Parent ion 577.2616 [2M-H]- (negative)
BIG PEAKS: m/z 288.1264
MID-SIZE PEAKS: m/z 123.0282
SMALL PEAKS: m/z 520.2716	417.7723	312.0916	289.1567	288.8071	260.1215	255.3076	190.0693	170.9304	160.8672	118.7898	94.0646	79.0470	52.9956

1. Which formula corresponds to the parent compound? C14H16FN5O
2. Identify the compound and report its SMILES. O=C(CCc1nn[nH]n1)N1CCCC1c1cccc(F)c1
3. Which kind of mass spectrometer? Bruker timsTOF Pro 2
4. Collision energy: stepped 20/40/60 eV
5. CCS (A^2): 288.3
